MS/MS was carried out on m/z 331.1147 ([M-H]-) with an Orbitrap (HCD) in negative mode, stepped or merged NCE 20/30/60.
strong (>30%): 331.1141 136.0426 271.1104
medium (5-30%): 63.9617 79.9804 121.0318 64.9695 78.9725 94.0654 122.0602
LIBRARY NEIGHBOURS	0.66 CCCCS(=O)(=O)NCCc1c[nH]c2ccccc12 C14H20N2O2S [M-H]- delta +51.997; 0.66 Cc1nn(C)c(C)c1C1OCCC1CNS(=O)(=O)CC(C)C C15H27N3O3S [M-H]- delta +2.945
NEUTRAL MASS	332.1228
FORMULA	C14H24N2O3S2
GROUPS	tertiary amine; sulfonamide; thioether; furan
SMILES	CC(C)CS(=O)(=O)NCC(c1ccoc1)N1CCSCC1
